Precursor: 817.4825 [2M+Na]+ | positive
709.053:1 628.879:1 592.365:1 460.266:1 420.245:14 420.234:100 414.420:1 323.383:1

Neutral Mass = 397.2478
Formula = C22H31N5O2
Precursor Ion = C44H62N10NaO4+
Instrument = Bruker timsTOF Pro 2
Collision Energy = 20 eV
Ccs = 277.5
